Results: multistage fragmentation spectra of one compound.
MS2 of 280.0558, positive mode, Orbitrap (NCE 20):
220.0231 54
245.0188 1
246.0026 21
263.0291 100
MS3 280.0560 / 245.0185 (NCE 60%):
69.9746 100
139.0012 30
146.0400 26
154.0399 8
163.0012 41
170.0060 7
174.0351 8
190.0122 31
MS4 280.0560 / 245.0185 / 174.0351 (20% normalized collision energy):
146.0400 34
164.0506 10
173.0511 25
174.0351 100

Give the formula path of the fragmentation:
C12H11FN3O2S+, minus H5NO gives C12H6FN2OS+
{"adduct": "[M+H]+", "formula": "C12H10FN3O2S", "smiles": "NC(=O)Nc1sc(-c2ccc(F)cc2)cc1C(N)=O", "name": "TPCA-1"}
